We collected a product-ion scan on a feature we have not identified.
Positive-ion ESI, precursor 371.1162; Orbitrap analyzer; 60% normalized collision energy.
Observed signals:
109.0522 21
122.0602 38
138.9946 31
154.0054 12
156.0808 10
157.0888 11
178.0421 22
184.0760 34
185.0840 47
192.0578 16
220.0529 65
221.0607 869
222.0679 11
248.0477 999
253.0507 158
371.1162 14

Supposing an [M+H]+ ion, M works out to 371.1162 - 1.0073 = 370.1089 Da.
Mass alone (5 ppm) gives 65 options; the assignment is C20H19ClN2O3, error +1.4 ppm, RDBE 12.
Sub-formulas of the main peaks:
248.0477 C13H11ClNO2+, loss of C7H9NO
220.0529 C12H11ClNO+, loss of C8H9NO2
184.0760 C12H10NO+, loss of C8H10ClNO2
138.9946 C7H4ClO+, loss of C13H16N2O2
122.0602 C7H8NO+, loss of C13H12ClNO2
Likely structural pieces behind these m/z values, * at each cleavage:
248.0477 *C(=O)c1ccc(NC2=C(C)C(=O)CC2)c(Cl)c1
220.0529 *c1ccc(NC2=C(C)C(=O)CC2)c(Cl)c1
184.0760 *c1ccc(NC2=C(C)C(=O)CC2)c(*)c1
138.9946 *C(=O)c1ccc(*)c(Cl)c1
Output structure COc1ccc(NC(=O)c2ccc(NC3=C(C)C(=O)CC3)c(Cl)c2)cc1, formula C20H19ClN2O3.
